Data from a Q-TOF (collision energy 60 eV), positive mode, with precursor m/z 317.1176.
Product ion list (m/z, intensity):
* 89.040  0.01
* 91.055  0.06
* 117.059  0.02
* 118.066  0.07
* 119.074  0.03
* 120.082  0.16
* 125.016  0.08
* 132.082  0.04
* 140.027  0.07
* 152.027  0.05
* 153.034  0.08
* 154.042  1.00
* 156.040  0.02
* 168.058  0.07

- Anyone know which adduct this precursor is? [M+H]+
- Computed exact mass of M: 316.1091
- Ion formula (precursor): C16H18ClN4O+
- Write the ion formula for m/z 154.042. C8H9ClN+
- Loss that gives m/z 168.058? C7H7N3O
- Any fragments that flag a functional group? 125.016 = chlorobenzyl
- What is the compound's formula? C16H17ClN4O
- Notes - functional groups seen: aniline nitrogen, benzene ring, pyrazole, aryl chloride
- Putative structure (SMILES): Cc1ccc(N(C)Cc2cc(-c3cnn(C)c3)no2)cc1Cl
